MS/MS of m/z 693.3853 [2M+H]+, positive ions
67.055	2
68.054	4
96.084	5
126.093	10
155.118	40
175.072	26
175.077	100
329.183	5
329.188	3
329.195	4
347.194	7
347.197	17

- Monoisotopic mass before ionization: 346.1893
- Deduce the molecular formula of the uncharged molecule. C19H26N2O4
- Propose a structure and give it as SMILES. CNC(=O)CC1(O)CCCN(C(=O)c2cccc3c2OCC3(C)C)C1
- MS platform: Bruker timsTOF Pro 2
- Energy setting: 60 eV
- CCS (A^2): 271.0
